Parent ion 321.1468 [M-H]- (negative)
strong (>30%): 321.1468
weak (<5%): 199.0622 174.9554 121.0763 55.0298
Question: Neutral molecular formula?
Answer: C17H18N6O
Question: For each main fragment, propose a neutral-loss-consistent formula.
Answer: 199.0622 C10H7N4O-
Question: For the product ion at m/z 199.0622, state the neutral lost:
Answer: C7H10N2
Question: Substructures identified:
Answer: amide; benzene ring; pyrimidine
Question: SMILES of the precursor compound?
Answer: CC(C)c1ncncc1C(=O)Nc1cccc(-c2nncn2C)c1
Question: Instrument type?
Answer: Orbitrap ID-X
Question: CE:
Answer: 20% (normalized)
